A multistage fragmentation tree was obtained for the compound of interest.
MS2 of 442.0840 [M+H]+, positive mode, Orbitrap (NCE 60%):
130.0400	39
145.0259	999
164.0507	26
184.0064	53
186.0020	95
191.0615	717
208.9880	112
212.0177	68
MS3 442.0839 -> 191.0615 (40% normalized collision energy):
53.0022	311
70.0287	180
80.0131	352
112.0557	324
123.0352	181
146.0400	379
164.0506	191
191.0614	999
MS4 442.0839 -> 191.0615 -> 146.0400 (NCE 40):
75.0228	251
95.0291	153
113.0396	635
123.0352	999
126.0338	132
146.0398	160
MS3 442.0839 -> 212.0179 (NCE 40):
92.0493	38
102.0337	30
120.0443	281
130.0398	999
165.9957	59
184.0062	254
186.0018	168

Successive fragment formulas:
C19H16F4N3O3S+ -(C9H8F3NO2S)-> C10H8FN2O+ -(CH3NO)-> C9H5FN+
C19H16F4N3O3S+ -(C10H9F3N2O)-> C9H7FNO2S+
1. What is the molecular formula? C19H15F4N3O3S
2. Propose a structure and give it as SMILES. O=S(=O)(NCCOc1ccc(-c2ccc(F)cc2)nn1)c1ccccc1C(F)(F)F
